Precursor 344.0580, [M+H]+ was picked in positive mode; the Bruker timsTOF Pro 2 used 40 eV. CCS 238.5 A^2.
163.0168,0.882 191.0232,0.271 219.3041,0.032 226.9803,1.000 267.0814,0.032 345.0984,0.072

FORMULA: C12H13F4NO4S
FRAGMENTS: 163.0168 C7H3F4+
SMILES: CCOC(=O)CN(C)S(=O)(=O)c1ccc(F)c(C(F)(F)F)c1
